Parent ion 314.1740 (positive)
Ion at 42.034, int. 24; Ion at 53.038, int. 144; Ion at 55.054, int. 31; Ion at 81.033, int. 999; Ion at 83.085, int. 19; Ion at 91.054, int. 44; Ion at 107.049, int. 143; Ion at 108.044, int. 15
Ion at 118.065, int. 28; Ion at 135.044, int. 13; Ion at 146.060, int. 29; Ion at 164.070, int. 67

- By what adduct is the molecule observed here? [M+H]+
- Write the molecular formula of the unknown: C19H23NO3
- Identify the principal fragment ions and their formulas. 164.070 C9H10NO2+, 107.049 C7H7O+, 91.054 C7H7+, 81.033 C5H5O+, 53.038 C4H5+
- What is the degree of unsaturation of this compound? 9
- What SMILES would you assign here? O=C(COc1ccc(C2CCCCC2)cc1)NCc1ccco1
- Instrument: Orbitrap ID-X
- CE: NCE 60%
